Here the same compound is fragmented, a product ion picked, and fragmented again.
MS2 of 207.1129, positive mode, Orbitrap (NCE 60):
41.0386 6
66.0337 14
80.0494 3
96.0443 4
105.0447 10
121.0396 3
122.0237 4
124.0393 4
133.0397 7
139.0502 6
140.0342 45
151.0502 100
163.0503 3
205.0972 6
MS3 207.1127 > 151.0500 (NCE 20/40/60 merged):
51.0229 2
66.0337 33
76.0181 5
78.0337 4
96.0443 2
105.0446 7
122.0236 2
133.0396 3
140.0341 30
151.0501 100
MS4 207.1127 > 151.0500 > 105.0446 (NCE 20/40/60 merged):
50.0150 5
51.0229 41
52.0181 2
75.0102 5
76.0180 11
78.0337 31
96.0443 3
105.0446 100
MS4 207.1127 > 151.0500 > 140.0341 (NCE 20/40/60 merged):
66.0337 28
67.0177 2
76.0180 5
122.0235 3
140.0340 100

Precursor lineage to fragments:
C11H15N2O2+ -(C4H8)-> C7H7N2O2+ -(CH2O2)-> C6H5N2+
{"adduct": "[M+H]+", "formula": "C11H14N2O2", "smiles": "C1C(C)CCN1c1cc(C(=O)O)ccn1"}
